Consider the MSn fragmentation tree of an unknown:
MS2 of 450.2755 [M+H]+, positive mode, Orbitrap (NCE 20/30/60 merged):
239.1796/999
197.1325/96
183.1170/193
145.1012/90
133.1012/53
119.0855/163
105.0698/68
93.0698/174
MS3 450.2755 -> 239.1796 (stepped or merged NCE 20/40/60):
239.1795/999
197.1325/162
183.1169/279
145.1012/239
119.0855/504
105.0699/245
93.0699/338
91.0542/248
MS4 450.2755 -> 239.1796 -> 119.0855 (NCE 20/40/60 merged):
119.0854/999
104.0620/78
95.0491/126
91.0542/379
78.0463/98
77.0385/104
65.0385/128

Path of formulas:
C27H36N3O3+ -(C9H13N3O3)-> C18H23+ -(C9H12)-> C9H11+
FORMULA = C27H35N3O3
SMILES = Cc1ccc(C23CC4CC(CC(C(=O)N5CCC6(CC5)NC(=O)N(C)C6=O)(C4)C2)C3)cc1C
